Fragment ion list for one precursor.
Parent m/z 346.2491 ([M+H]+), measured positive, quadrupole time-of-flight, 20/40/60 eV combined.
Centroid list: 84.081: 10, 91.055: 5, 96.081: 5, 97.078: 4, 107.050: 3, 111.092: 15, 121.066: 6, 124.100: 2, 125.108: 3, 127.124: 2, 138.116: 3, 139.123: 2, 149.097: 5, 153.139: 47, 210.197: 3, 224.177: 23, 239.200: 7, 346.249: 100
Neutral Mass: 345.2416
Precursor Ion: C20H32N3O2+
Fragments: 224.177 C12H22N3O+, 153.139 C9H17N2+, 111.092 C6H11N2+
Formula: C20H31N3O2
Rdbe: 7
Groups: amide; tertiary amine; benzene ring; piperazine
Smiles: CCC(Oc1ccccc1C)C(=O)N1CC(N2CCN(CC)CC2)C1
